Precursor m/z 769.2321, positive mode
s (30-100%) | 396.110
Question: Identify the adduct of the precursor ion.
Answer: [2M+Na]+
Question: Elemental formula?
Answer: C17H19N5O3S
Question: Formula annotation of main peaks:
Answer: 396.110 C17H19N5NaO3S+
Question: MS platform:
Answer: Bruker timsTOF Pro 2
Question: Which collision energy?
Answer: 60 eV
Question: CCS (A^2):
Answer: 271.1
